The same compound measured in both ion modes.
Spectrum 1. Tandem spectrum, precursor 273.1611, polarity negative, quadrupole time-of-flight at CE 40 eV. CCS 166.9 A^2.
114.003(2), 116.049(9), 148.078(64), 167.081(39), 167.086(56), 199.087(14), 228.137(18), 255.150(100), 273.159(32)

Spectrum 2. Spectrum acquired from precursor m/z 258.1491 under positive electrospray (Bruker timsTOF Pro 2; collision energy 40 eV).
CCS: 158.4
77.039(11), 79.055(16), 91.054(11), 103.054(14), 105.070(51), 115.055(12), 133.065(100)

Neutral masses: 274.1684 from 273.1611 as [M-H]-, 274.1684 from 258.1491 as [M+H-NH3]+.
Formula	C16H22N2O2
Fragments	from the [M+H-NH3]+ precursor, 133.065 C9H9O+; 115.055 C9H7+; 105.070 C8H9+; 103.054 C8H7+; 79.055 C6H7+
Smiles	CCc1ccccc1C(=O)NC1(C(N)=O)CCCCC1
